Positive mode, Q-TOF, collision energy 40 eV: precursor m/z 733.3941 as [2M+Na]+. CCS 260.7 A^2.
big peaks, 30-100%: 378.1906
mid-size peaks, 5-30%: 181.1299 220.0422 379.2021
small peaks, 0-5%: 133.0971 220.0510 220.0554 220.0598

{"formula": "C19H25N5O2", "fragments": "378.1906 C19H25N5NaO2+", "groups": "alcohol; tertiary amine; urea; benzene ring; piperazine; pyrimidine", "smiles": "CC(O)CN1CCN(C(=O)Nc2cnc(-c3ccccc3)nc2)C(C)C1"}
